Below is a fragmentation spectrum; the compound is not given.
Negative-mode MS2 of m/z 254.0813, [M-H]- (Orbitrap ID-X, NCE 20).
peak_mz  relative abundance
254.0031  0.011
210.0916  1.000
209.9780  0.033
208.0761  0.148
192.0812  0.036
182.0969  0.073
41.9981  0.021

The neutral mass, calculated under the [M-H]- assumption, is 254.0813 + 1.0073 = 255.0886 Da.
Entry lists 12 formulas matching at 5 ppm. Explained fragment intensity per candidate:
C9H14N5O2P +0.3 ppm, 2%
C13H15F2NS -2.9 ppm, 6%
C15H13NO3 -3.8 ppm, 97%
C6H15FN5O3P -4.2 ppm, 97%
C7H15ClFN5O2 -4.9 ppm, 89%
Tied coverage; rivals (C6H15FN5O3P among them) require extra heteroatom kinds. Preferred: C15H13NO3, -3.8 ppm, RDBE 10.
Fragment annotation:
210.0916 C14H12NO-, loss of carbon dioxide (CO2)
208.0761 C14H10NO-, loss of formic acid (or H2O + CO) (CH2O2)
192.0812 C14H10N-, loss of CH2O3
182.0969 C13H12N-, loss of C2O3
Based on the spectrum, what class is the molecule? Benzophenones
Record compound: Amfenac [C15H13NO3] Nc1c(CC(=O)O)cccc1C(=O)c1ccccc1
